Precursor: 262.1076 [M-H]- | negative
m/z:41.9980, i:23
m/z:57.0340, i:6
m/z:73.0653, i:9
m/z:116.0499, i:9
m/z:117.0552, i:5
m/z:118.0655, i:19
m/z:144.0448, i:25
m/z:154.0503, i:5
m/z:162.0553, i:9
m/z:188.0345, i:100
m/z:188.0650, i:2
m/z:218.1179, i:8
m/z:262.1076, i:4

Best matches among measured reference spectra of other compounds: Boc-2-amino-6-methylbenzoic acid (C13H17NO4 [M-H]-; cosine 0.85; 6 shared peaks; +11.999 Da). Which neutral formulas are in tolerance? C15H18FNS (+1.8 ppm), C12H19F2NOS (-2.5 ppm), C14H17NO4 (-3.4 ppm); 8 CHNOPSFCl formulas within 5 ppm. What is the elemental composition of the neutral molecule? C14H17NO4. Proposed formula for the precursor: C14H16NO4-. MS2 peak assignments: 188.0345 C10H6NO3-, 144.0448 C9H6NO-, 41.9980 CNO-. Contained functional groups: carboxylic acid; carbamate; benzene ring. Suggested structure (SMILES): CC(C)(C)OC(=O)N1CCc2cccc(C(=O)O)c21. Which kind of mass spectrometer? Orbitrap ID-X. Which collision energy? stepped or merged NCE 15/20/60.
